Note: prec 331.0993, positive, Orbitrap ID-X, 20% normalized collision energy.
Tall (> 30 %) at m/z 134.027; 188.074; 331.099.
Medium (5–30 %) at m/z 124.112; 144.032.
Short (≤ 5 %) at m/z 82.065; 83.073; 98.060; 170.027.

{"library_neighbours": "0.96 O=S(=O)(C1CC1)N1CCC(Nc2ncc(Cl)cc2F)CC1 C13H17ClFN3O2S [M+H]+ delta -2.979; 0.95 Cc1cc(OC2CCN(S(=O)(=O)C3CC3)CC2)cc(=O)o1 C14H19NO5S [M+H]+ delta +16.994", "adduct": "[M+H]+", "candidate_formulas": "C13H25Cl2O3P (+0.6 ppm), C13H19ClN4O2S (+0.9 ppm), C21H15ClN2 (-1.1 ppm), C15H16F2O6 (+1.6 ppm), C16H12F2N4O2 (-2.4 ppm); 41 CHNOPSFCl formulas within 5 ppm", "formula": "C13H19ClN4O2S", "precursor_ion": "C13H20ClN4O2S+", "fragments": "188.074 C8H14NO2S+, 144.032 C5H7ClN3+, 134.027 C4H8NO2S+", "groups": "sulfonamide; piperidine; pyrimidine; aryl chloride", "smiles": "CN(c1ncc(Cl)cn1)C1CCN(S(=O)(=O)C2CC2)CC1"}
